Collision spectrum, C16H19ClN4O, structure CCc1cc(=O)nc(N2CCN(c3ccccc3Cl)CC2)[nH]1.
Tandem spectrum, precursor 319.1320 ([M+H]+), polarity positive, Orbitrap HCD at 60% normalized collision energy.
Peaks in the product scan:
[192.113, 26]; [166.097, 100]; [154.041, 39]; [123.055, 24]; [119.073, 37]; [118.065, 28]; [98.060, 23]
